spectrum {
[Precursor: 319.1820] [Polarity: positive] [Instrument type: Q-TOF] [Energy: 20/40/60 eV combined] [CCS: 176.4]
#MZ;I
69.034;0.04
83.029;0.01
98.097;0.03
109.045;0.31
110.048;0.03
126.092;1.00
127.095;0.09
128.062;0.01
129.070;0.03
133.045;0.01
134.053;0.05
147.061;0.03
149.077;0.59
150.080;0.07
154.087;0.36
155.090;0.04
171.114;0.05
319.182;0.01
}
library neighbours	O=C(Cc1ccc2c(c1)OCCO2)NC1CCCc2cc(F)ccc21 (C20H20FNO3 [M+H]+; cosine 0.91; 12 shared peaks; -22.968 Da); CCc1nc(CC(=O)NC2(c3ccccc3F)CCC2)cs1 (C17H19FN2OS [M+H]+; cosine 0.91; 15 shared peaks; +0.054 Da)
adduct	[M+H]+
candidate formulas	C18H23FN2O2 (+1.2 ppm), C13H24ClFN6 (+3.8 ppm), C13H23F5N2O (+5.2 ppm), C13H26N4O3S (+6.8 ppm), C16H22F4N2 (+8.8 ppm); 24 CHNOPSFCl formulas within 10 ppm
formula	C18H23FN2O2
fragments	154.087 C8H12NO2+; 149.077 C10H10F+; 126.092 C7H12NO+
diagnostic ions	109.045 = fluorobenzyl
smiles	CCC(C(=O)NC1CCCc2ccc(F)cc21)N1CCCC1=O
